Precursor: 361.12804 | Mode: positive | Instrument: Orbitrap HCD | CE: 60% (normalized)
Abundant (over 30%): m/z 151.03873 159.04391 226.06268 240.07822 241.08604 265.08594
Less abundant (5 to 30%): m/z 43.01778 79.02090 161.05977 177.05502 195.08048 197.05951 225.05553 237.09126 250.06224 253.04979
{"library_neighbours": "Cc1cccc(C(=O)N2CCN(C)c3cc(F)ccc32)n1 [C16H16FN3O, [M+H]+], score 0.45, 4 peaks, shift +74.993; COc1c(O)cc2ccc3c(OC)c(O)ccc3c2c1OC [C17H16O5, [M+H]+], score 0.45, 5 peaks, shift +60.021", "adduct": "[M+H]+", "formula": "C19H20O7", "fragments": "265.08594 C17H13O3+, 241.08604 C15H13O3+, 226.06268 C14H10O3+", "class": "Organoheterocyclic compounds > Benzofurans", "smiles": "COC(=O)C1C(CC(C)=O)C=CC(O)C12Oc1cc(C)cc(O)c1C2=O"}
